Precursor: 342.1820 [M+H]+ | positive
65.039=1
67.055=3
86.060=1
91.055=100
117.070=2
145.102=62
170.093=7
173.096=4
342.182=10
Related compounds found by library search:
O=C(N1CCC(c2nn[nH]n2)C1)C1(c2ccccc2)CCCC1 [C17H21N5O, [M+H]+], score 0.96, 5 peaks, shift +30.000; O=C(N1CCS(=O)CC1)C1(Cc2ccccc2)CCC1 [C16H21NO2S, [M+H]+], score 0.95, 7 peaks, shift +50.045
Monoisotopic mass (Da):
341.1739
Top-ranked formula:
C19H23N3O3
Major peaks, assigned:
170.093 C7H12N3O2+; 145.102 C11H13+; 91.055 C7H7+
Structural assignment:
Cc1nnc(C2CN(C(=O)C3(Cc4ccccc4)CCC3)CCO2)o1
Instrument:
Bruker timsTOF Pro 2
Energy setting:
stepped 20/40/60 eV
CCS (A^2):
170.5
